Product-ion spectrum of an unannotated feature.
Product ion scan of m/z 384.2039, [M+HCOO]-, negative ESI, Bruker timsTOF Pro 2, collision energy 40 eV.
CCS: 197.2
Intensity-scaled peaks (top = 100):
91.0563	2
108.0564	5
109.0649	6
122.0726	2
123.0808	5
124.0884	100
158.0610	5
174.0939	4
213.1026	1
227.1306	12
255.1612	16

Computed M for [M+HCOO]-: 384.2039 - 44.9982 = 339.2057
10 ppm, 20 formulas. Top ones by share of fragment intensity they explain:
C19H25N5O -0.6 ppm, 100%
C18H29NO5 +3.3 ppm, 97%
C16H31F2NO2S +4.0 ppm, 97%
C17H30N3O2P -5.5 ppm, 99%
C19H30FNOS +7.3 ppm, 99%
With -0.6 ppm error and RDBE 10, C19H25N5O fits the fragments better than the alternatives.
Can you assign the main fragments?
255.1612 C15H19N4-, loss of C5H7NO3
227.1306 C13H15N4-, loss of C7H11NO3
174.0939 C11H12NO-, loss of C9H14N4O2
158.0610 C10H8NO-, loss of C10H18N4O2
124.0884 C6H10N3-, loss of C14H16N2O3
108.0564 C5H6N3-, loss of C15H20N2O3
Fragment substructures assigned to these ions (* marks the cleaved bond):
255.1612 *C(c1ccccc1)N1CCn2c(nnc2C(C)C)C1
174.0939 *C(C(=O)NC1CC1)c1ccccc1
108.0564 *c1nnc(C(C)C)n1*
All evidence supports C19H25N5O with the connectivity CC(C)c1nnc2n1CCN(C(C(=O)NC1CC1)c1ccccc1)C2.
